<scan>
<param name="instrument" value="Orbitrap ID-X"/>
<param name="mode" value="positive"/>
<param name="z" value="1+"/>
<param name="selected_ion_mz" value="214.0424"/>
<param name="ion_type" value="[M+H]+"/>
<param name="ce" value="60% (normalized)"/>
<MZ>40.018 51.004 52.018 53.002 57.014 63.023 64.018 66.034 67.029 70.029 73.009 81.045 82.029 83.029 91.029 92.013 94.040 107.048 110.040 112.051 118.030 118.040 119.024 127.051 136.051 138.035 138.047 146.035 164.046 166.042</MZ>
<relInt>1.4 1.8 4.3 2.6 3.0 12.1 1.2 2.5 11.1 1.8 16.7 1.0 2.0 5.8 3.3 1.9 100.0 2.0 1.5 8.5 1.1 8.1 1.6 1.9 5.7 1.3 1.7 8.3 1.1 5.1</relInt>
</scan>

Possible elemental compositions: C8H5F2N3O2 (+0.7 ppm), C10H9ClFNO (-2.6 ppm), C13H8ClN (+2.8 ppm), C11H7N3S (-4.4 ppm); 6 CHNOPSFCl formulas within 5 ppm. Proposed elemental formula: C8H5F2N3O2. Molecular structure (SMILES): O=C(O)c1cnc2ccnn2c1C(F)F. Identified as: 7-(difluoromethyl)pyrazolo[1,5-a]pyrimidine-6-carboxylic acid.
